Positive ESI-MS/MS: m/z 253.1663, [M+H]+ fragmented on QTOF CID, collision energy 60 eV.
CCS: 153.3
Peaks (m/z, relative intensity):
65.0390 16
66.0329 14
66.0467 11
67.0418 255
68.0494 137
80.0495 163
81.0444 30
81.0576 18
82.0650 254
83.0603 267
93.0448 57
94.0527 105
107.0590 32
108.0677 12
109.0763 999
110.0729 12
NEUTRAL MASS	252.1586
PRECURSOR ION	C12H21N4O2+
FRAGMENTS	109.0763 C6H9N2+; 94.0527 C5H6N2+; 93.0448 C5H5N2+; 83.0603 C4H7N2+; 82.0650 C5H8N+; 80.0495 C5H6N+; 68.0494 C4H6N+; 67.0418 C4H5N+
FORMULA	C12H20N4O2
RDBE	5
GROUPS	amide, tertiary amine, morpholine, pyrazole
SMILES	CC1OCCN(CCc2cnn(C)c2)C1C(N)=O
